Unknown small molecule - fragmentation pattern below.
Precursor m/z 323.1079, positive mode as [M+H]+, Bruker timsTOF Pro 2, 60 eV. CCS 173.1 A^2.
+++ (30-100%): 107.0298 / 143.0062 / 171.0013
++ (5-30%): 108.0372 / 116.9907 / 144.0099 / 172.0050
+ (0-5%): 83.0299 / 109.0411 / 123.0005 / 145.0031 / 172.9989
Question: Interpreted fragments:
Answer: 171.0013 C8H5ClFO+; 143.0062 C7H5ClF+; 108.0372 C7H5F+; 107.0298 C7H4F+
Question: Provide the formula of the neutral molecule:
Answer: C15H16ClFN4O
Question: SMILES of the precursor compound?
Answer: Cc1nc(C2CCN(C(=O)c3ccc(C)c(Cl)c3F)C2)n[nH]1
Question: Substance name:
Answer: 3-[1-(3-chloro-2-fluoro-4-methylbenzoyl)pyrrolidin-3-yl]-5-methyl-1H-1,2,4-triazole
